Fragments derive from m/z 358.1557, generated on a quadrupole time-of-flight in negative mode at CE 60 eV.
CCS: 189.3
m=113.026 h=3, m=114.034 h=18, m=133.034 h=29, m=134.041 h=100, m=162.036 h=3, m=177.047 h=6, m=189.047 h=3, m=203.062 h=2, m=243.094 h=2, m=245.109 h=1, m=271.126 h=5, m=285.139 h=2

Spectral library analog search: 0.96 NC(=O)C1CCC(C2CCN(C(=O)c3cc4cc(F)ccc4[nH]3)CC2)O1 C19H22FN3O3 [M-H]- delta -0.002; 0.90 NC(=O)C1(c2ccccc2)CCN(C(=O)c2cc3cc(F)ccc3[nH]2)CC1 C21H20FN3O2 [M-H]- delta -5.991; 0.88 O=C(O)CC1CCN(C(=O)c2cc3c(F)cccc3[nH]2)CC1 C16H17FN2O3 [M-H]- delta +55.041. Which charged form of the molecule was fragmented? [M-H]-. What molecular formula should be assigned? C19H22FN3O3. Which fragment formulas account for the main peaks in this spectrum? 271.126 C16H16FN2O-, 177.047 C9H6FN2O-, 134.041 C8H5FN-, 133.034 C8H4FN-, 114.034 C8H4N-. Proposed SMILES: c1cc(F)c2cc(C(=O)N3CCC(C4CCC(C(N)=O)O4)CC3)[nH]c2c1.
